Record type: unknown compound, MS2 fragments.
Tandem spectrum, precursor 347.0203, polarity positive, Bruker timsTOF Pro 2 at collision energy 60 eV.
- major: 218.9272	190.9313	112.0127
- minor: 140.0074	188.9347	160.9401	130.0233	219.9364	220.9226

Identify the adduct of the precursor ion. [M+H]+
Theoretical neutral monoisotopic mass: 346.0128
Precursor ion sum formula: C13H14BrF2N2O2+
Assign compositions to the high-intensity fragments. 218.9272 C7H2BrF2O+; 190.9313 C6H2BrF2+; 140.0074 C7H2F2O+; 112.0127 C6H2F2+
Determine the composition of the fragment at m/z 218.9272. C7H2BrF2O+
If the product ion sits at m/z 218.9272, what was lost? C6H12N2O
Molecular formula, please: C13H13BrF2N2O2
Unsaturation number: 7
Which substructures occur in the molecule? amide, benzene ring, pyrrolidine, aryl fluoride, aryl bromide
Structure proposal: CC1CN(C(=O)c2cc(Br)c(F)cc2F)CC1C(N)=O
